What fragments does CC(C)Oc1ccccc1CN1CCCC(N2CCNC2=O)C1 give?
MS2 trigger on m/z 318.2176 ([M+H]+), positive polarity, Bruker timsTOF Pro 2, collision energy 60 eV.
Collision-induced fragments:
107.0495	999	C7H7O+
77.0386	520	C6H5+
79.0542	333	C6H7+
91.0545	84	C7H7+
96.0811	21	C6H10N+
